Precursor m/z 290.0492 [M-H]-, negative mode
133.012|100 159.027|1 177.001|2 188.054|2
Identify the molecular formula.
C14H13NO4S
Note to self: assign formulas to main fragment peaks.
133.012 C8H5S-
Translate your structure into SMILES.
O=C(O)C1COCCN1C(=O)c1csc2ccccc12
Name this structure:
4-(1-benzothiophene-3-carbonyl)morpholine-3-carboxylic acid
Instrument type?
Bruker timsTOF Pro 2
Collision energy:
40 eV
CCS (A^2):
177.1
